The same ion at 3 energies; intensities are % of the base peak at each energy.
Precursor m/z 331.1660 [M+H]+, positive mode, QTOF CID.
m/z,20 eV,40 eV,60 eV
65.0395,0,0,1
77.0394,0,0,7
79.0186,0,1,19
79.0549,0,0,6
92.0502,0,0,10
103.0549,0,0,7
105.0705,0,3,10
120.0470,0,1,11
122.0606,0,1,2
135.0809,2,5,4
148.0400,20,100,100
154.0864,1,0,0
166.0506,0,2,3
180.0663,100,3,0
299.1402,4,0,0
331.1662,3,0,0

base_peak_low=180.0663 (C9H10NO3+); base_peak_high=148.0400 (C8H6NO2+)
fragments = 180.0663 C9H10NO3+, 148.0400 C8H6NO2+, 120.0470 C7H6NO+, 105.0705 C8H9+
formula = C18H22N2O4
name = methyl 4-{[2-(2-methoxyphenyl)ethyl]carbamoyl}-3,5-dimethyl-1H-pyrrole-2-carboxylate
smiles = COC(=O)c1[nH]c(C)c(C(=O)NCCc2ccccc2OC)c1C
